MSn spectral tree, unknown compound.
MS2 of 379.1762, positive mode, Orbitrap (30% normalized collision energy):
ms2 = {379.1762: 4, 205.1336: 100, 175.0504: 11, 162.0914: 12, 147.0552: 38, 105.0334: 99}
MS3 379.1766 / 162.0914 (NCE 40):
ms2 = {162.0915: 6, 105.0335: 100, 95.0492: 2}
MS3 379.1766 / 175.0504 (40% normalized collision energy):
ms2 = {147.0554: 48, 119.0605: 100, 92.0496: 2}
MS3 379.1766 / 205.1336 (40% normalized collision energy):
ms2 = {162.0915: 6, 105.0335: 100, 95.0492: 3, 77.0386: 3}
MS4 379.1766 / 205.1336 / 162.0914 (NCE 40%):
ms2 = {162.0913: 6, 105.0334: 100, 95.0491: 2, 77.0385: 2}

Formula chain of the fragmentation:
C21H23N4O3+, minus C11H11N3O2 gives C10H12NO+
C21H23N4O3+, minus C12H16N2O gives C9H7N2O2+
C21H23N4O3+, minus C9H6N2O2 gives C12H17N2O+, minus C2H5N gives C10H12NO+
- Precursor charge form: [M+H]+
- Chemical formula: C21H22N4O3
- Translate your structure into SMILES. O=C(Cn1c(=O)[nH]c2ccccc21)N1CCCN(C(=O)c2ccccc2)CC1
